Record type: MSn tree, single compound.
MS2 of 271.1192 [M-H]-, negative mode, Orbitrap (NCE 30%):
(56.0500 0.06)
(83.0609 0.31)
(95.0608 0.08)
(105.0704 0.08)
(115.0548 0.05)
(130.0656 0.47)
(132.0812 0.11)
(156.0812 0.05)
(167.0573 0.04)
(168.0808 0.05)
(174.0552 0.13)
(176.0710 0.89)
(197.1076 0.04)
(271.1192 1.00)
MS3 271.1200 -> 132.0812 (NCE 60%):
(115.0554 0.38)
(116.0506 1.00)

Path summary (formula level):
C14H15N4O2- -(C5H5N3O2)-> C9H10N-
Elemental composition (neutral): C14H16N4O2
Structural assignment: c1ccc2c(c1)CN(Cc1cn(C)nn1)C(C(=O)O)C2
